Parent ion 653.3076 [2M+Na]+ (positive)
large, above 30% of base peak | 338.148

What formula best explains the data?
C17H21N3O3
Which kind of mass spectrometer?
Bruker timsTOF Pro 2
Which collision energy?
20 eV
Collision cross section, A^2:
244.8
